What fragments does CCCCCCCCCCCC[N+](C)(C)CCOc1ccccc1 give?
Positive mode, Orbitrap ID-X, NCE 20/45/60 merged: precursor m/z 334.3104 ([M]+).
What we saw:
334.3101 [100%]
58.0649 [54%]
72.0805 [47%]
57.0697 [11%]
166.1226 [11%]
121.0646 [9%]
93.0696 [5%]
95.0489 [5%]
71.0853 [4%]
44.0494 [4%]
91.0539 [4%]
214.2528 [3%]
70.0648 [3%]
41.0385 [2%]
164.1069 [2%]
42.0337 [2%]
